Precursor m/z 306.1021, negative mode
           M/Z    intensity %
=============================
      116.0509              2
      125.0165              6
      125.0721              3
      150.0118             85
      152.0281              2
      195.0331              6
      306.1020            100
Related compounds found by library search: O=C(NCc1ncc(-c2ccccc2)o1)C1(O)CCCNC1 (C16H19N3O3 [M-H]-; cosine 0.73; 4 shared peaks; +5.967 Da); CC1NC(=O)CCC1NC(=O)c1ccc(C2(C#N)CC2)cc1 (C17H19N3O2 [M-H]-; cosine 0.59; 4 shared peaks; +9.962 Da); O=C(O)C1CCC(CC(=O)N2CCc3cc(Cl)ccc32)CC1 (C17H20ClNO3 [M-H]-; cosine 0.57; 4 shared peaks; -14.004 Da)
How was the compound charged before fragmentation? [M-H]-
Formula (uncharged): C15H18ClN3O2
Fragment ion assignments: 195.0331 C9H8ClN2O-, 150.0118 C8H5ClN-, 125.0165 C7H6Cl-
Please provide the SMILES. c1cc(Cl)cc2c1CN(C(=O)NC1CC(=O)N(CC)C1)C2
Which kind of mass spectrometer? Bruker timsTOF Pro 2
CE: 20/40/60 eV combined
CCS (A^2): 178.8
